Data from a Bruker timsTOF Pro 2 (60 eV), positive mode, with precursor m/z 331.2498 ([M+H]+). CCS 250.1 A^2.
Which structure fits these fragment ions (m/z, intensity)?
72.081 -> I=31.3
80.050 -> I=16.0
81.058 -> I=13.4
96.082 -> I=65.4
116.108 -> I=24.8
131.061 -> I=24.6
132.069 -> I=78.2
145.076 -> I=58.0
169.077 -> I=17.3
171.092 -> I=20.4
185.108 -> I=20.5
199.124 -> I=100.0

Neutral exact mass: 330.2420
Annotated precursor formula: C19H31N4O+
Can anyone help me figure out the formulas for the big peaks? 199.124 C13H15N2+, 132.069 C8H8N2+, 96.082 C6H10N+
What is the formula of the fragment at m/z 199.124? C13H15N2+
Loss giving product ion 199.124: C6H16N2O
What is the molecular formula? C19H30N4O
Rings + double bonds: 7
Which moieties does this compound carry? alcohol, tertiary amine, benzene ring, piperidine, imidazole
Assigned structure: C1CC(Cc2nc3ccccc3[nH]2)CCN1CC(O)CN(C)CC
